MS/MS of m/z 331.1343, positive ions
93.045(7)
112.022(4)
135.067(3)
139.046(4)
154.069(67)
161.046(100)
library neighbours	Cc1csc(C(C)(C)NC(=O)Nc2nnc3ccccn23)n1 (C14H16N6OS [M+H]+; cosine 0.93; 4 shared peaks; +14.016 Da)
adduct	[M+H]+
neutral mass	330.1263
candidate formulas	C13H27ClO5S (+0.8 ppm), C15H18N6OS (+2.3 ppm), C13H24ClFO6 (+7.5 ppm), C13H28Cl2N2OS (-8.8 ppm); 61 CHNOPSFCl formulas within 10 ppm
formula	C15H18N6OS
precursor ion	C15H19N6OS+
smiles	c1ccn2c(NC(=O)NC(C)(CC)c3nc(C)cs3)nnc2c1
instrument	Bruker timsTOF Pro 2
collision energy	40 eV
ccs	179.6
